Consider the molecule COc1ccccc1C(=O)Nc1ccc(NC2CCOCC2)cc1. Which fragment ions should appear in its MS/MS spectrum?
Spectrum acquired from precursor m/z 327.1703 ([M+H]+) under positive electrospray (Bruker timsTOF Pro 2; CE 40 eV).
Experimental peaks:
over 30%	135.045 [C8H7O2+]
5 to 30%	77.039 [C6H5+], 243.114 [C14H15N2O2+]
Ion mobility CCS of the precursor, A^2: 186.9
